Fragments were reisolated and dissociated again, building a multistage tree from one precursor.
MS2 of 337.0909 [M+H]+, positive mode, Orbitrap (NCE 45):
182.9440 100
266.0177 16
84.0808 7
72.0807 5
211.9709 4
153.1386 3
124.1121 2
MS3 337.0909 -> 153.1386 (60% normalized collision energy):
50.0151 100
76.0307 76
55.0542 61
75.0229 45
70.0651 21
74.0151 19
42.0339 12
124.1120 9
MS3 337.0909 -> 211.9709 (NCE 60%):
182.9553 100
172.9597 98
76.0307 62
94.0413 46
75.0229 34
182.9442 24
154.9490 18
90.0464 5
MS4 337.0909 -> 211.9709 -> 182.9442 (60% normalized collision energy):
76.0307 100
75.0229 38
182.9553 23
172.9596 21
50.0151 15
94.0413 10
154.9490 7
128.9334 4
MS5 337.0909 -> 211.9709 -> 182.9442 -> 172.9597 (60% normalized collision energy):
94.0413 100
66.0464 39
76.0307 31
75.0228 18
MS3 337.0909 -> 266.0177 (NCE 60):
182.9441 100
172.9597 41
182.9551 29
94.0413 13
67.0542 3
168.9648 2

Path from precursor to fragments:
C16H22BrN2O+ -(C7H5BrO)-> C9H17N2+
C16H22BrN2O+ -(C8H15N)-> C8H7BrNO+ -(CH3N)-> C7H4BrO+
C16H22BrN2O+ -(C4H9N)-> C12H13BrNO+
1. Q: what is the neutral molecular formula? C16H21BrN2O
2. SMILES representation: O=C(c1cccc(Br)c1)N1CCC(N2CCCC2)CC1
